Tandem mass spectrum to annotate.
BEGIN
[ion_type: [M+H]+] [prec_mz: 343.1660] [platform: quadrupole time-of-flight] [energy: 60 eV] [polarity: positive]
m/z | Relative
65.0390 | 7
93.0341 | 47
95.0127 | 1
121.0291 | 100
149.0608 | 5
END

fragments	149.0608 C9H9O2+; 121.0291 C7H5O2+; 93.0341 C6H5O+; 65.0390 C5H5+
formula	C19H22N2O4
groups	amide; benzene ring; piperidine; furan
smiles	CCOc1ccc(C(=O)N2CCC(NC(=O)c3ccoc3)CC2)cc1
name	N-[1-(4-ethoxybenzoyl)piperidin-4-yl]furan-3-carboxamide
